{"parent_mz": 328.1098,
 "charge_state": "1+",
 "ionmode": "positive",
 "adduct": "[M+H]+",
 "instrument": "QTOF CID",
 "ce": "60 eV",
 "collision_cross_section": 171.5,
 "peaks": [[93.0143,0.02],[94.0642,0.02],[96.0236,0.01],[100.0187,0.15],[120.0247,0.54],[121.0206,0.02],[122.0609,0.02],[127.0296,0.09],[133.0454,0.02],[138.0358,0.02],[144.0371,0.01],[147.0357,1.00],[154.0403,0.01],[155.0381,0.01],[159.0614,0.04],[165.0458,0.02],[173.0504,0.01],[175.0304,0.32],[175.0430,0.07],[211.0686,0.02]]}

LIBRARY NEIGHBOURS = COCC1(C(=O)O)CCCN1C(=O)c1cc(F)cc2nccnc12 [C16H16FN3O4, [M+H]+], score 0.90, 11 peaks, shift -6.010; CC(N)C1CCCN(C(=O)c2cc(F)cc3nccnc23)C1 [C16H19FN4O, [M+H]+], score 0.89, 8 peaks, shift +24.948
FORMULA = C17H14FN3O3
SMILES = O=C(c1cc2nccnc2cc1F)N1CCOC(c2ccco2)C1
NAME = 6-fluoro-7-[2-(furan-2-yl)morpholine-4-carbonyl]quinoxaline
